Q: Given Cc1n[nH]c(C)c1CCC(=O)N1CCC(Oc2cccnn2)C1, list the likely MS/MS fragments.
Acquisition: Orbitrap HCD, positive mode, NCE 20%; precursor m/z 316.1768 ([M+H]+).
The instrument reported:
m/z 316.1772 intensidad 81 (C16H22N5O2+); m/z 238.1419 intensidad 2; m/z 220.1447 intensidad 66 (C12H18N3O+); m/z 166.0977 intensidad 8 (C8H12N3O+); m/z 151.0867 intensidad 100 (C8H11N2O+); m/z 149.0711 intensidad 4 (C8H9N2O+); m/z 109.0762 intensidad 9 (C6H9N2+); m/z 97.0397 intensidad 5 (C4H5N2O+); m/z 70.0651 intensidad 100 (C4H8N+)
